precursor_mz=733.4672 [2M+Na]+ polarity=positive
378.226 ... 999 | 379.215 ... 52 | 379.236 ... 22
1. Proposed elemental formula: C20H29N5O
2. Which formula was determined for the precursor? C40H58N10NaO2+
3. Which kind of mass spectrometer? Bruker timsTOF Pro 2
4. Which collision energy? 40 eV
5. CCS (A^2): 270.7
